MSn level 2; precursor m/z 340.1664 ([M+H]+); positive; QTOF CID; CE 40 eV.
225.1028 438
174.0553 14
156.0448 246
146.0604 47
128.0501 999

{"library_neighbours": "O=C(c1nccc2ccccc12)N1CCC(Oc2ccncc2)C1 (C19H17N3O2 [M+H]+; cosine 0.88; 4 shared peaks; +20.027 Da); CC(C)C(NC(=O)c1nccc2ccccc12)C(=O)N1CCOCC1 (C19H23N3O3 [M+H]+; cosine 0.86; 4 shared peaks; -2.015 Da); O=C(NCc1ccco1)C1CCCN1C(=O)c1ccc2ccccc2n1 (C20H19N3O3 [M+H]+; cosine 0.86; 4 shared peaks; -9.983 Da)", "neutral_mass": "339.1583", "candidate_formulas": "C19H21N3O3 (+2.5 ppm), C17H23F2N3S (+3.1 ppm), C16H25ClF3NO (+4.3 ppm), C13H26ClN3O5 (+8.9 ppm); 44 CHNOPSFCl formulas within 10 ppm", "formula": "C19H21N3O3", "fragments": "225.1028 C14H13N2O+; 156.0448 C10H6NO+; 128.0501 C9H6N+", "groups": "amide; benzene ring; pyridine; morpholine; pyrrolidine", "smiles": "O=C(C1CCCN1C(=O)c1nccc2ccccc12)N1CCOCC1", "name": "1-[2-(morpholine-4-carbonyl)pyrrolidine-1-carbonyl]isoquinoline"}
